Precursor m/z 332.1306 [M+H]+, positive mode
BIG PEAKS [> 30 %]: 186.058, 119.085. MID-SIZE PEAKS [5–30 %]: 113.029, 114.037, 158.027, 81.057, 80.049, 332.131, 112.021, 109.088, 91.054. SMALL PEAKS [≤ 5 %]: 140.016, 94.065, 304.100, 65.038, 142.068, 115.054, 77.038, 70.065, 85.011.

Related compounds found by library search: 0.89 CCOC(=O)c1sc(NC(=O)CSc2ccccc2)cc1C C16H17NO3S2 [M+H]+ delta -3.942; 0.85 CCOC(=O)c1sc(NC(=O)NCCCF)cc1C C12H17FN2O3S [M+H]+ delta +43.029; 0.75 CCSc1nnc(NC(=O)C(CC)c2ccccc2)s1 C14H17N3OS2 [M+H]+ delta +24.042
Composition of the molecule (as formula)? C18H21NO3S
Functional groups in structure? ester; amide; benzene ring; thiophene
Candidate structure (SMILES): CCOC(=O)c1sc(NC(=O)Cc2ccc(C)c(C)c2)cc1C
Which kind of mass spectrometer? Orbitrap ID-X, MSn scans merged into one pseudo-MS2
CE: NCE 20/30/40/60 merged
